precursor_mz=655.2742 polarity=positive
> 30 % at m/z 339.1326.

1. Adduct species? [2M+Na]+
2. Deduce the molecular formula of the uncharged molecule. C17H20N2O4
3. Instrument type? Bruker timsTOF Pro 2
4. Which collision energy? 40 eV
5. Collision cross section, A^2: 255.8
